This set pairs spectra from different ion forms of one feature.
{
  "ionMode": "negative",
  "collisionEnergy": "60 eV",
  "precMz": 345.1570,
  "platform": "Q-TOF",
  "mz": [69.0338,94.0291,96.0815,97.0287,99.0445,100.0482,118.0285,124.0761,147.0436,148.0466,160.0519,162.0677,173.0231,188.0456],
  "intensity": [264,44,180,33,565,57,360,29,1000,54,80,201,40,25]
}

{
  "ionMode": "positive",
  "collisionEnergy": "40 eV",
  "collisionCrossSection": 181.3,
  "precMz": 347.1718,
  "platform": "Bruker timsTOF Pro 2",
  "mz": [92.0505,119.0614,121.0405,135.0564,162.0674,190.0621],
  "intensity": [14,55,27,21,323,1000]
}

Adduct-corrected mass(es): 346.1643 from 345.1570 as [M-H]-; 346.1645 from 347.1718 as [M+H]+.
{"formula": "C17H22N4O4", "fragments": "from the [M+H]+ precursor, 190.0621 C9H8N3O2+, 162.0674 C8H8N3O+, 119.0614 C7H7N2+", "smiles": "Cn1nc(-c2ccco2)cc1NC(=O)N1CCOC2(CCCOC2)C1"}
